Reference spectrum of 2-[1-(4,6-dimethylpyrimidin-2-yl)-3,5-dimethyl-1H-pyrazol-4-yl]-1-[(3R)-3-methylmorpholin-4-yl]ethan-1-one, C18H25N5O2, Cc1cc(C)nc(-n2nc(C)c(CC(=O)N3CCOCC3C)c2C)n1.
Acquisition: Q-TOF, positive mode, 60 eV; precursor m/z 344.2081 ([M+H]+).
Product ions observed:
{"mz": [107.061,133.077,134.078,174.103,188.119,198.103,201.114,215.130], "relInt": [16,13,11,100,14,11,13,34], "ion": ["C6H7N2+","","","C10H12N3+","C11H14N3+","C12H12N3+","C11H13N4+","C12H15N4+"]}
CCS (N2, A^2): 189.7
